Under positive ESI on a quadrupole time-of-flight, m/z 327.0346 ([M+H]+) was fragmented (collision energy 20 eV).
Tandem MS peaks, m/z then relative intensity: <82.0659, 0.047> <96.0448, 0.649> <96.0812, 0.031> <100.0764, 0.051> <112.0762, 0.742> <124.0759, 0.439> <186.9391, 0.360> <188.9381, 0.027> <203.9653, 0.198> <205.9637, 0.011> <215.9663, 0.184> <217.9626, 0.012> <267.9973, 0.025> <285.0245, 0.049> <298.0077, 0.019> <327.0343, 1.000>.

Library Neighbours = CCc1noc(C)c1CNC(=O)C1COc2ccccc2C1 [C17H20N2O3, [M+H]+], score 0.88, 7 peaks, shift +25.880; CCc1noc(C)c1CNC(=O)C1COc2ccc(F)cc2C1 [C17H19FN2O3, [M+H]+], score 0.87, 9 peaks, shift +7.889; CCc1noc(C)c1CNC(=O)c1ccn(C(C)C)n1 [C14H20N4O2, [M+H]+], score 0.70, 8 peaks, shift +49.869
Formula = C13H15BrN2O3
Fragments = 124.0759 C7H10NO+, 112.0762 C6H10NO+, 96.0448 C5H6NO+
Smiles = CCc1noc(C)c1CNC(=O)c1cc(C)c(Br)o1
